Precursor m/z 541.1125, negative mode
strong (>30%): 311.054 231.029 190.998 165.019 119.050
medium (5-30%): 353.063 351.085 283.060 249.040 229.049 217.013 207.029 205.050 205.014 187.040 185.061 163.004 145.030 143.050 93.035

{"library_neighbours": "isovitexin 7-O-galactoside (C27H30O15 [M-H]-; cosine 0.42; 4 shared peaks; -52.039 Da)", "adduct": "[M-H]-", "candidate_formulas": "C27H20ClFN8S (-1.2 ppm), C24H26ClF3N4OS2 (+1.7 ppm), C30H22O10 (-2.8 ppm), C23H28ClFN4O4S2 (-4.9 ppm); 358 CHNOPSFCl formulas within 5 ppm", "formula": "C30H22O10", "precursor_ion": "C30H21O10-", "rdbe": "20", "class": "Flavonoids / Biflavonoids and polyflavonoids", "np_class": "Shikimates and Phenylpropanoids > Flavonoids", "name": "Rhusflavone", "smiles": "O=C1CC(c2ccc(O)cc2)Oc2cc(O)c(-c3c(O)cc(O)c4c3OC(c3ccc(O)cc3)CC4=O)c(O)c21", "main_family": "Anacardiaceae", "instrument": "Orbitrap ID-X", "collision_energy": "45% (normalized)"}
